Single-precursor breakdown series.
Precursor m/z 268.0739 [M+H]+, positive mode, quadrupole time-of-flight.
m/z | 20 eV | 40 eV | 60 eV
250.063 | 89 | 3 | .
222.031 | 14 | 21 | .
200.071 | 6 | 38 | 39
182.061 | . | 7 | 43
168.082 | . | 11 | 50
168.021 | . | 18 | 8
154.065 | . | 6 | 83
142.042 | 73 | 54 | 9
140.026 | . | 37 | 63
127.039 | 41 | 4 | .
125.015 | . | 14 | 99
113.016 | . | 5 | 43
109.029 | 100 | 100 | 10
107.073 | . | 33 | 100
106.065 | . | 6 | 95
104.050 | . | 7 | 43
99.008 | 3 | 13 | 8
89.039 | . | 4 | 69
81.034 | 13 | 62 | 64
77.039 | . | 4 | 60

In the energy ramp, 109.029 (C6H5O2+) starts as the base peak and 107.073 (C7H9N+) ends as it.
- Top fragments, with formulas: 250.063 C13H13ClNO2+, 222.031 C11H9ClNO2+, 200.071 C12H10NO2+, 168.082 C12H10N+, 168.021 C8H7ClNO+, 142.042 C7H9ClN+, 140.026 C7H7ClN+, 127.039 C6H7O3+
- Which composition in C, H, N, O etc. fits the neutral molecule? C13H14ClNO3
- Elucidated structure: c1(Cl)cc(NC(=O)C2(C(=O)O)CC2C)ccc1C
